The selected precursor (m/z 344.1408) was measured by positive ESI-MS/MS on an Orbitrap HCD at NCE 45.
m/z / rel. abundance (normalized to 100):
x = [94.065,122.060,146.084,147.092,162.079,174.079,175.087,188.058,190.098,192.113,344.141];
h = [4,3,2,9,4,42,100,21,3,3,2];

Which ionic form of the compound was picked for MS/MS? [M+H]+
Possible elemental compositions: C18H18FN3O3 (+0.9 ppm), C15H19F2N3O4 (-2.4 ppm), C15H22ClF4NO (+2.7 ppm), C13H27ClFN3S2 (+4.7 ppm); 29 CHNOPSFCl formulas within 5 ppm
Molecular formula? C18H18FN3O3
Fragment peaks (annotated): 188.058 C10H8N2O2+; 175.087 C10H11N2O+; 174.079 C10H10N2O+
Rings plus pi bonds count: 11
Structure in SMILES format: Cn1cc(-c2ccco2)nc1CCNC(=O)COc1ccc(F)cc1
